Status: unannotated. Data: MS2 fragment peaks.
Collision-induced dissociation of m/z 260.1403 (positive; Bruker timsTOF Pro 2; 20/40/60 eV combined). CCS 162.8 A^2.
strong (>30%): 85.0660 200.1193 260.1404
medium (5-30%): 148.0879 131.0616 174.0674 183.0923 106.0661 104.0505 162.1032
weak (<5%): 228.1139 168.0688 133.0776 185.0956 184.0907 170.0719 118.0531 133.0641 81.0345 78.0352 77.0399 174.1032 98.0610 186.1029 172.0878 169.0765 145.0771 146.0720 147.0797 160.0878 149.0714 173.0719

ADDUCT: [M+H]+
FORMULA: C14H17N3O2
SMILES: CCc1cccnc1-c1noc(C(OC)C2CC2)n1
